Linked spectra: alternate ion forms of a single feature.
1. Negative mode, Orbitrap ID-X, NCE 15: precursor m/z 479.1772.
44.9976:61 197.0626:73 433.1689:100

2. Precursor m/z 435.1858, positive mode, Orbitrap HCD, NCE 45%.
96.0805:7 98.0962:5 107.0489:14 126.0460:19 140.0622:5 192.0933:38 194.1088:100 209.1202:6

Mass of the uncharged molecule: 434.1790 from 479.1772 as [M+HCOO]-; 434.1785 from 435.1858 as [M+H]+.
Formula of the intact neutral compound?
C21H27FN4O3S
Q: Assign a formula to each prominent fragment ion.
from the [M+H]+ precursor, 194.1088 C10H13FN3+, 192.0933 C10H11FN3+, 126.0460 C5H5FN3+, 107.0489 C7H7O+, 96.0805 C6H10N+
In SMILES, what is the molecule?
CC(C)S(=O)(=O)c1ccc(CC(=O)NCC2CCN(c3ncc(F)cn3)CC2)cc1
